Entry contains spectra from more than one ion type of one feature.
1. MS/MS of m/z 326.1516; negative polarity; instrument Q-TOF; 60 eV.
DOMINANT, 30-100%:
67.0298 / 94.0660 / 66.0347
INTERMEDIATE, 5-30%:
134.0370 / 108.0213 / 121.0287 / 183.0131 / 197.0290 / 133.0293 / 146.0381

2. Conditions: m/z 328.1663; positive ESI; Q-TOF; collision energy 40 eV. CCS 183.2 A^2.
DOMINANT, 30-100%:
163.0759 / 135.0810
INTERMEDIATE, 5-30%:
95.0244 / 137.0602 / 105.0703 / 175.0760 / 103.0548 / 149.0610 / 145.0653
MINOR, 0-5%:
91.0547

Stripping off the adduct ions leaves 327.1589 from 326.1516 as [M-H]-, 327.1590 from 328.1663 as [M+H]+.
Question: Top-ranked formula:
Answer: C18H21N3O3
Question: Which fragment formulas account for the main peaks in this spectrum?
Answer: from the [M-H]- precursor, 134.0370 C6H4N3O-; 121.0287 C7H5O2-; 108.0213 C4H2N3O-; 67.0298 C3H3N2-; 66.0347 C4H4N-
Question: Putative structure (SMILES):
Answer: COc1ccc2c(c1)OCC(NC(=O)c1ccnn1C1CCC1)C2
